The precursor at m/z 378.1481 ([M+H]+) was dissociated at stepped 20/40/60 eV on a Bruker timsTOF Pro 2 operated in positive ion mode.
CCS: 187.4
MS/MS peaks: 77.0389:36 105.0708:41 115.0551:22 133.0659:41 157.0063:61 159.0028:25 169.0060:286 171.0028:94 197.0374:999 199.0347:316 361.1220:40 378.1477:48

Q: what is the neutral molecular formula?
C20H24ClNO4
Losses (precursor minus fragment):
H3N (ammonia) to 361.1220
Can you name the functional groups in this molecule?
methoxy; secondary amine; benzene ring; aryl chloride
Structure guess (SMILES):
O(C)c1ccc(CCNCc2cc(Cl)c3c(c2)OCCCO3)cc1OC
